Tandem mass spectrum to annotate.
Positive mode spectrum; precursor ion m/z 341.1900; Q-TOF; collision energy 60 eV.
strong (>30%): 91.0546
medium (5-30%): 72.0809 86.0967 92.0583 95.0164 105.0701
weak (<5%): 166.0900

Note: [M+H]+ assumed; M = 341.1900 - 1.0073 = 340.1827 Da.
Elemental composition C17H28N2O3S (+1.9 ppm, RDBE 5), picked from 41 formulas within 10 ppm.
Which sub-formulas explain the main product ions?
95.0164 C2H7O2S+, loss of C15H22N2O
91.0546 C7H7+, loss of C10H22N2O3S; benzyl/tropylium
86.0967 C5H12N+, loss of C12H17NO3S
72.0809 C4H10N+, loss of C13H19NO3S
Solution: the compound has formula C17H28N2O3S and SMILES CCN(C(=O)NC(c1ccccc1)C(C)C)C(C)CS(C)(=O)=O.
